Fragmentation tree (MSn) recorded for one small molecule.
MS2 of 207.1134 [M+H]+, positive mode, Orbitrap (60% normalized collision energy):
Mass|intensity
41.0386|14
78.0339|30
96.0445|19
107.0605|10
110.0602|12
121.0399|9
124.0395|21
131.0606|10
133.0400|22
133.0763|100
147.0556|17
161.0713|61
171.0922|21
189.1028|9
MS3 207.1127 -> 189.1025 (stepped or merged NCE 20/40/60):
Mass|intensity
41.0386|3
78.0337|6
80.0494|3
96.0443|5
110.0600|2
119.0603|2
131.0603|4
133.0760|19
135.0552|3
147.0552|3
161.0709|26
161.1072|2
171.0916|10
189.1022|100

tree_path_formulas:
C11H15N2O2+ -(H2O)-> C11H13N2O+
{"formula": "C11H14N2O2", "smiles": "O=C(O)c1cccnc1N1CCCCC1", "name": "2-Piperidinonicotinic acid"}
